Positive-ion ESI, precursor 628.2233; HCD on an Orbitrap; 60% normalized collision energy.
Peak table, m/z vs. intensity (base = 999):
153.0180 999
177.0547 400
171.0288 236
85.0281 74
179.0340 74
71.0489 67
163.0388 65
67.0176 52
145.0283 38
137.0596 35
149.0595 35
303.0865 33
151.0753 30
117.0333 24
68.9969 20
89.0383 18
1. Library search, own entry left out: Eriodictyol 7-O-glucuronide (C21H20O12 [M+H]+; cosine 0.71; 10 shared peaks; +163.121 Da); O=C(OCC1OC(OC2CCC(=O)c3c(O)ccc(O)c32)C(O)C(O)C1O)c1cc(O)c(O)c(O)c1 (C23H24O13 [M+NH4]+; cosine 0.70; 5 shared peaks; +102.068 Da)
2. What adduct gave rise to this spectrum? [M+NH4]+
3. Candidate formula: C28H34O15
4. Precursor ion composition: C28H38NO15+
5. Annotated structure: COc1ccc(C2CC(=O)c3c(O)cc(OC4OC(COC5OC(C)C(O)C(O)C5O)C(O)C(O)C4O)cc3O2)cc1O
6. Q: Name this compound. hesperidin
